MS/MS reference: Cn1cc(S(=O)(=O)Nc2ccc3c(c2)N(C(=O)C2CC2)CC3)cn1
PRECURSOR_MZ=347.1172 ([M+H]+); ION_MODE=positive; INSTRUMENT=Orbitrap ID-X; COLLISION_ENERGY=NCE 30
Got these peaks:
**Tall (>30%)** 133.0757,279.0909,202.1099,69.0333,201.1021,83.0602
**Medium (5-30%)** 347.1157,134.0837,173.1072,305.0703,265.0640
**Short (<5%)** 173.0707
